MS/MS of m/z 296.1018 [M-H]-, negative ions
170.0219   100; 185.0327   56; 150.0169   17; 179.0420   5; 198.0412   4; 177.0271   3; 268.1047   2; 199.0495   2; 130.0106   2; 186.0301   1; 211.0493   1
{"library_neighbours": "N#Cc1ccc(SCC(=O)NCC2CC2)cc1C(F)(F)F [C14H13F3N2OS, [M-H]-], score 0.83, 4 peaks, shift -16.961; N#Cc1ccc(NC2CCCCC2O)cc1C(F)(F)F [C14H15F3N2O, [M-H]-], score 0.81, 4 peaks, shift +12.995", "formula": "C14H14F3N3O", "fragments": "198.0412 C9H5F3N2-; 185.0327 C8H4F3N2-; 179.0420 C9H5F2N2-; 170.0219 C8H3F3N-", "smiles": "N#Cc1ccc(NC2CCCCNC2=O)cc1C(F)(F)F", "instrument": "Bruker timsTOF Pro 2", "collision_energy": "40 eV", "ccs": "187.1"}
